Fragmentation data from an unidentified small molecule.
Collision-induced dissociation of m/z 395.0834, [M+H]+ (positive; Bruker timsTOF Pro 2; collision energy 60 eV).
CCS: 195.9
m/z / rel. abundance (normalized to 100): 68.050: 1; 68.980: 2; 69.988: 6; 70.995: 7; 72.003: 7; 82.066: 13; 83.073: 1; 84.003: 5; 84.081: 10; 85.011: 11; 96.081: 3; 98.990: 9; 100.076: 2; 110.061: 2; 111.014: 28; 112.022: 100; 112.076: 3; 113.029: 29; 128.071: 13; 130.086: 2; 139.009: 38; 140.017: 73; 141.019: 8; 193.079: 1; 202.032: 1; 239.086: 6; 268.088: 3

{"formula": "C18H19ClN2O4S", "smiles": "Cc1nc(COc2ccc(Cl)cc2)sc1C(=O)N1CCC(C)(C(=O)O)C1"}
